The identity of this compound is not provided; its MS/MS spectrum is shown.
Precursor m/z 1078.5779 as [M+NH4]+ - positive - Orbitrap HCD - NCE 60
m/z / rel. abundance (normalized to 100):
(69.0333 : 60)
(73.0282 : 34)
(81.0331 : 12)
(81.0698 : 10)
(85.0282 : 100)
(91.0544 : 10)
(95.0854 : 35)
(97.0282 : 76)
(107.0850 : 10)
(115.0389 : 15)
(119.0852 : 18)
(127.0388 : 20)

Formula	C52H84O22
Class	Terpene glycosides
Smiles	CC1(C)CCC2(C(=O)O)C(O)CC3(C)C(=CCC4C5(C)CCC(OC6OC(COC7OCC(O)C(O)C7OC7OCC(O)C(O)C7O)C(O)C(O)C6OC6OC(CO)C(O)C(O)C6O)C(C)(C)C5CCC43C)C2C1
Main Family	Fabaceae
